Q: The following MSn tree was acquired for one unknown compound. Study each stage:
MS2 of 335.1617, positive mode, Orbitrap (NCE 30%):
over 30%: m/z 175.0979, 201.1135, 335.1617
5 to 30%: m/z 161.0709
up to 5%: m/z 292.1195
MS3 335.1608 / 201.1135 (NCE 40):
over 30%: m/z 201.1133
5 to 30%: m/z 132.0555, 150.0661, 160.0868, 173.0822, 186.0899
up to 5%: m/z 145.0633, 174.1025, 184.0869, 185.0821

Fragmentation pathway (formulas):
C18H19N6O+, minus C7H6N2O gives C11H13N4+
1. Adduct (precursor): [M+H]+
2. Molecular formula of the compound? C18H18N6O
3. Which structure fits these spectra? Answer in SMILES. Cc1cc2c(N3CCN(c4nc5ccccc5o4)CC3)nccn2n1
